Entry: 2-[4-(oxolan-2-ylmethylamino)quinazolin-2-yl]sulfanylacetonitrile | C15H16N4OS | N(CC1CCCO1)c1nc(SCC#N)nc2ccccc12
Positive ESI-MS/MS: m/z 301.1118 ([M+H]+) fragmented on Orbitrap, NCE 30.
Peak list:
(43.0177, 44), (57.0696, 17), (67.0539, 27), (85.0644, 73), (202.0424, 11), (217.0548, 19), (230.1283, 10), (301.1118, 100)
